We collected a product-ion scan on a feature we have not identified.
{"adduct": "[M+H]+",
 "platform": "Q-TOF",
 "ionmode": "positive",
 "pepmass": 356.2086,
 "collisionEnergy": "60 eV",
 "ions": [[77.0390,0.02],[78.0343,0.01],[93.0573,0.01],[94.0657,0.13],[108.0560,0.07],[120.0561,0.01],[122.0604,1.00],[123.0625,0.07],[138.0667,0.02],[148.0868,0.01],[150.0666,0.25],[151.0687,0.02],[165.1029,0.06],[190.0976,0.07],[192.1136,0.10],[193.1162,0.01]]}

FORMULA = C19H25N5O2
SMILES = Cc1ccc(C(=O)N2CCOC(c3ccnc(N4CCCC4)n3)C2)n1C
